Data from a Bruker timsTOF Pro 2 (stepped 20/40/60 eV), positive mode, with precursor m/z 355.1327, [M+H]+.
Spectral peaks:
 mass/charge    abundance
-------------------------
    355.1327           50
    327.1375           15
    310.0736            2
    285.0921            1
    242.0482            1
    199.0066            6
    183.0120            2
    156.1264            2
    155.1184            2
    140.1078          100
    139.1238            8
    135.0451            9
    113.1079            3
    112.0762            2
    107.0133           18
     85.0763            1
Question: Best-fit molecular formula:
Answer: C16H22N2O5S
Question: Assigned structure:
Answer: CCN1CCN(S(=O)(=O)c2cccc3c2OCCO3)C(C)(C)C1=O
